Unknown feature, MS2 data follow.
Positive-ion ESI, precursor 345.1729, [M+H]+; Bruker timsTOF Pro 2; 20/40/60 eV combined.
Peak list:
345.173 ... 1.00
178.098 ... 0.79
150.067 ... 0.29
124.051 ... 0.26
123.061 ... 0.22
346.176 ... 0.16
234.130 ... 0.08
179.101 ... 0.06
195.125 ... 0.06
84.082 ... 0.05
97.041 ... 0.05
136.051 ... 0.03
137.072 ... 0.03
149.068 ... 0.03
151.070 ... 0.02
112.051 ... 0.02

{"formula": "C18H21FN4O2", "smiles": "Cc1ccc(F)c(CC(=O)NC2CCCN(c3ncc[nH]c3=O)C2)c1"}
